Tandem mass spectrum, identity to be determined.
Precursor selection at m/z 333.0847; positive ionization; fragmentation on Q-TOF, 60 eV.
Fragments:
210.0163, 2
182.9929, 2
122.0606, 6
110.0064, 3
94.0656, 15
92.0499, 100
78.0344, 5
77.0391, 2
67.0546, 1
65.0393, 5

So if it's [M+H]+, the molecule itself is 333.0847 - 1.0073 = 332.0774 Da.
Elemental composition C15H16N4OS2 (+2.6 ppm, RDBE 10), picked from 94 formulas within 10 ppm.
Main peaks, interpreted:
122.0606 C7H8NO+, loss of C8H9N3S2
110.0064 C5H4NS+, loss of C10H13N3OS
94.0656 C6H8N+, loss of C9H9N3OS2
92.0499 C6H6N+, loss of C9H11N3OS2
78.0344 C5H4N+, loss of C10H13N3OS2
Substructure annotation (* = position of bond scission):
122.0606 *Cc1cccnc1OC
94.0656 *Cc1cccnc1*
92.0499 *Cc1cccnc1*
78.0344 *c1cccnc1*
Structure: CCn1c(SCc2cccnc2OC)nnc1-c1cccs1 (C15H16N4OS2).
